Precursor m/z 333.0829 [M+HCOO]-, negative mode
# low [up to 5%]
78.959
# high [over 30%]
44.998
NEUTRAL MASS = 288.0845
FORMULA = C12H16O8
FRAGMENTS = 44.998 CHO2-
CLASS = Organic oxygen compounds > Organooxygen compounds > Carbohydrates and carbohydrate conjugates
SMILES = c1cc(=O)c(OC2OC(CO)C(O)C(O)C2O)c(C)o1
NAME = Dianthoside
INSTRUMENT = Orbitrap ID-X
COLLISION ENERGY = NCE 60%
